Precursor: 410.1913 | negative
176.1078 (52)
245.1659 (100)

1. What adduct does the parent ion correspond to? [M-H]-
2. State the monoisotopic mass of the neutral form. 411.1980
3. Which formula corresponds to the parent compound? C23H29N3O2S
4. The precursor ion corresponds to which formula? C23H28N3O2S-
5. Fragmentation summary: 245.1659 C15H21N2O-; 176.1078 C11H14NO-
6. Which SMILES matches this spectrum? CSc1cccc(NC(=O)N2CCCC(C)(C(=O)NCc3ccc(C)cc3)C2)c1
7. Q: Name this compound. 3-METHYL-N3-[(4-METHYLPHENYL)METHYL]-N1-[3-(METHYLSULFANYL)PHENYL]PIPERIDINE-1,3-DICARBOXAMIDE
8. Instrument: Orbitrap ID-X
9. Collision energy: NCE 60%
